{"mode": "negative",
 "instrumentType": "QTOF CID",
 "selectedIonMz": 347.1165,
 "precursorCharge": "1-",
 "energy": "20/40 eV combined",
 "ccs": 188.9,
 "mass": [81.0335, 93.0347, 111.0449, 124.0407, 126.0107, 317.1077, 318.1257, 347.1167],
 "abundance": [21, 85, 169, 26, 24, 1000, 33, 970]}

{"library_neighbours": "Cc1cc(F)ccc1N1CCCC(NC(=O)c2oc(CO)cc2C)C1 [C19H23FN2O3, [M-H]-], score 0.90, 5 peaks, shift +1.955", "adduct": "[M-H]-", "formula": "C18H21ClN2O3", "neutral_losses": "CH2O (formaldehyde) to 317.1077", "smiles": "c1(C(=O)NC2CCCN(c3ccccc3Cl)C2)oc(CO)cc1C"}
